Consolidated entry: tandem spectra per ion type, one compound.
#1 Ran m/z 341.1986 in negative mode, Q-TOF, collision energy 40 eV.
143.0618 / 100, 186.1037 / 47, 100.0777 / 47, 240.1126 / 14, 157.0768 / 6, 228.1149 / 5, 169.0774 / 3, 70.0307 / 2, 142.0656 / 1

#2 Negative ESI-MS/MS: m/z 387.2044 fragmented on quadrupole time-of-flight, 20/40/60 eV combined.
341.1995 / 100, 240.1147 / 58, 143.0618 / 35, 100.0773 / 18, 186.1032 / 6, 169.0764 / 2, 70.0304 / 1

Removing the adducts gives 342.2059 from 341.1986 as [M-H]-, 342.2062 from 387.2044 as [M+HCOO]-.
Candidate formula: C19H26N4O2. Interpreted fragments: from the [M+HCOO]- precursor, 341.1995 C19H25N4O2-, 240.1147 C14H14N3O-, 186.1032 C11H12N3-, 143.0618 C9H7N2-, 100.0773 C5H10NO-. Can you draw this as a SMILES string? CC(C)(C)C(=O)NCCC(=O)NCCNc1ccc2ccccc2n1. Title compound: 2,2-dimethyl-N-[2-({2-[(quinolin-2-yl)amino]ethyl}carbamoyl)ethyl]propanamide.
